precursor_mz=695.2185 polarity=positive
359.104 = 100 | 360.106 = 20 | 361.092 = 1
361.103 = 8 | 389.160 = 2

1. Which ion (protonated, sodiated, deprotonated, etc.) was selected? [2M+Na]+
2. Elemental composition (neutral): C16H20N2O4S
3. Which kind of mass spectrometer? Bruker timsTOF Pro 2
4. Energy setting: stepped 20/40/60 eV
5. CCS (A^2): 276.6
